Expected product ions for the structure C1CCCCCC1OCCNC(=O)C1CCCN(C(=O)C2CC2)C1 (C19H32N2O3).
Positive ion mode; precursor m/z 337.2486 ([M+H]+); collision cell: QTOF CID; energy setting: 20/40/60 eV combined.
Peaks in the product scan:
#Product m/z|I|ion
241.1555|100|C12H21N2O3+
112.0758|41|C6H10NO+
84.0807|40|C5H10N+
223.1447|38|C12H19N2O2+
337.2489|27|C19H33N2O3+
180.1025|24|C10H14NO2+
152.1074|18|C9H14NO+
173.1290|18|C8H17N2O2+
138.0915|8|C8H12NO+
155.1182|8|C8H15N2O+
69.0335|6|C4H5O+
126.0917|3|C7H12NO+
97.1012|3|C7H13+
130.0864|3|C6H12NO2+
144.1022|2|C7H14NO2+
CCS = 188.1
